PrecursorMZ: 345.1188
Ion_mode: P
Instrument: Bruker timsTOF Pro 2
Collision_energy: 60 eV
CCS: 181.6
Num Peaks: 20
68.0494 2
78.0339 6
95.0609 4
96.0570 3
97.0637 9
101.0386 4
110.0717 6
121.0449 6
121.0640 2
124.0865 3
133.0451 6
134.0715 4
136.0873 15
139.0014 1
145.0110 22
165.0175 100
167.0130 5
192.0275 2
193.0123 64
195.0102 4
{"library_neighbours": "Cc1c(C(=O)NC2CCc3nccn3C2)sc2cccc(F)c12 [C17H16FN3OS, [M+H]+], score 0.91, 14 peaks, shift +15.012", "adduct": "[M+H]+", "formula": "C17H17FN4OS", "fragments": "193.0123 C10H6FOS+; 165.0175 C9H6FS+; 145.0110 C9H5S+", "smiles": "s1c(C(=O)NC2CCc3nnc(C)n3C2)c(C)c2c(F)cccc12"}
